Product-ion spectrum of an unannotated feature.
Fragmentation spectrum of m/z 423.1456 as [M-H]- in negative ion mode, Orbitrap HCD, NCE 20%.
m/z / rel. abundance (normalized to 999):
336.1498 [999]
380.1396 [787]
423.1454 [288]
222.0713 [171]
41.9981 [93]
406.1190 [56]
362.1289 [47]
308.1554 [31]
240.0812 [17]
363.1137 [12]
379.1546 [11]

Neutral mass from [M-H]-: 423.1456 + 1.0073 = 424.1529 Da.
Mass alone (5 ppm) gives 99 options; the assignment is C22H21FN4O4, error -4.3 ppm, RDBE 14.
So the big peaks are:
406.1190 C22H17FN3O4-, loss of ammonia (H3N)
380.1396 C21H19FN3O3-, loss of isocyanic acid (CHNO)
362.1289 C21H17FN3O2-, loss of CH3NO2
336.1498 C20H19FN3O-, loss of C2HNO3
308.1554 C19H19FN3-, loss of C3HNO4
222.0713 C15H9FN-, loss of C7H11N3O4
41.9981 CNO-, loss of C21H20FN3O3; cyanate
Verdict: EiM08-22274, formula C22H21FN4O4, SMILES NC(=O)NCCCC(NC(=O)c1cc(-c2ccc(F)cc2)nc2ccccc12)C(=O)O.
